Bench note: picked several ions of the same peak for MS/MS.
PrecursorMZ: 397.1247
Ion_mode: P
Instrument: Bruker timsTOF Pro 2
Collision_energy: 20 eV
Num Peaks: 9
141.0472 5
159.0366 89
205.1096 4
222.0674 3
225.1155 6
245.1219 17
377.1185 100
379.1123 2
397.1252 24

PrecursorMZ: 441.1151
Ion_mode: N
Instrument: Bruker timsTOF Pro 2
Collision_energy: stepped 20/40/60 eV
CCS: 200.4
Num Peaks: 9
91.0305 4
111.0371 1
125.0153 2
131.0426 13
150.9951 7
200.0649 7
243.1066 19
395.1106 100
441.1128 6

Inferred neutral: 396.1174 from 397.1247 as [M+H]+, 396.1169 from 441.1151 as [M+HCOO]-
What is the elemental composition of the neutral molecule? C18H19ClF2N4O2. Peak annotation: from the [M+H]+ precursor, 377.1185 C18H19ClFN4O2+, 159.0366 C6H5F2N2O+. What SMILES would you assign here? Cn1cc(C(=O)N2CCN(C(=O)Cc3ccc(Cl)cc3)CC2)c(C(F)F)n1.
